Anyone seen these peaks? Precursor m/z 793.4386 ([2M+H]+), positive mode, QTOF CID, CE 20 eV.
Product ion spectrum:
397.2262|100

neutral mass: 396.2161
formula: C22H28N4O3
precursor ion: C44H57N8O6+
